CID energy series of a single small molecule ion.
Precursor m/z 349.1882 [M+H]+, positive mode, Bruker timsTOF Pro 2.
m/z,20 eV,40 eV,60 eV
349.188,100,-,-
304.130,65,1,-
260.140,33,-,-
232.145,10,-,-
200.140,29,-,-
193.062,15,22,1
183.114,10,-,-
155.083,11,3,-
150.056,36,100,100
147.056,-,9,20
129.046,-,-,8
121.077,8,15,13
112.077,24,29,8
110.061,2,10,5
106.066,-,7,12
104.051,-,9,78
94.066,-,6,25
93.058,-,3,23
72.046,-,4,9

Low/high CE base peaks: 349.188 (C17H25N4O4+) / 150.056 (C8H8NO2+).
1. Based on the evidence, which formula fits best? C17H24N4O4
2. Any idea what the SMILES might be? O=C(O)C(Cc1ccncc1)NC(=O)C1CCN(C(=O)N(C)C)CC1
3. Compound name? 2-{[1-(dimethylcarbamoyl)piperidin-4-yl]formamido}-3-(pyridin-4-yl)propanoic acid
